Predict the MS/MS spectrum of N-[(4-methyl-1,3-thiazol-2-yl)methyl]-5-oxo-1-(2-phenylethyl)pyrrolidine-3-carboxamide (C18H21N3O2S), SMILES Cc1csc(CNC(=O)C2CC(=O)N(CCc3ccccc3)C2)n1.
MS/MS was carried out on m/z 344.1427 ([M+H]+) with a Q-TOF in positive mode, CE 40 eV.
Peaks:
105.0702 (100, C8H9+), 112.0220 (84, C5H6NS+), 134.0971 (30, C9H12N+), 211.0545 (9), 79.0543 (4, C6H7+), 117.0698 (4, C9H9+), 103.0547 (4, C8H7+)
